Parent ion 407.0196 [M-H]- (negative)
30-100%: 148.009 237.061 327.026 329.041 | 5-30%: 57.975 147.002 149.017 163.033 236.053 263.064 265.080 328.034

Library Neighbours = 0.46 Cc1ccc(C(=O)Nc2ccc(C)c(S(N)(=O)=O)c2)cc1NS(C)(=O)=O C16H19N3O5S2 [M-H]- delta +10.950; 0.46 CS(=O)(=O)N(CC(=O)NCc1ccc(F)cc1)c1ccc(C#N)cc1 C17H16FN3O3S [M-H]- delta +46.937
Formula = C17H16N2O4S3
Fragments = 329.041 C16H13N2O2S2-; 327.026 C16H11N2O2S2-; 149.017 C7H5N2S-; 148.009 C7H4N2S-; 147.002 C7H3N2S-
Groups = sulfone; aniline nitrogen; sulfonamide; benzene ring; thiazole
Smiles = CS(=O)(=O)c1nc2ccc(NS(=O)(=O)c3ccc4c(c3)CCC4)cc2s1
Instrument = Orbitrap ID-X
Collision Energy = NCE 60
